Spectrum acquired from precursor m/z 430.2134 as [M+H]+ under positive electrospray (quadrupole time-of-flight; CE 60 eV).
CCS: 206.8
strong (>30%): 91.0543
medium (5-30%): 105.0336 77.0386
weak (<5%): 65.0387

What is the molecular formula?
C26H27N3O3
What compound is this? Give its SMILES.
CC1(C(=O)Nc2ccc(=O)n(Cc3ccccc3)c2)CCCN(C(=O)c2ccccc2)C1
